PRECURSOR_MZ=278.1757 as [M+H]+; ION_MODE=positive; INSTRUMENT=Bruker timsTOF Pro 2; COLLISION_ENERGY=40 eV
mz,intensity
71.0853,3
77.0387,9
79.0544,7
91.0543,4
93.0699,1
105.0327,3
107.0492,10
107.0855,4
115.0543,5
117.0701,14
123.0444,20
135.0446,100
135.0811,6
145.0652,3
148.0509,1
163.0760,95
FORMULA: C16H23NO3
SMILES: CCC(C)(C)C(=O)NCc1ccc2c(c1)OCCCO2
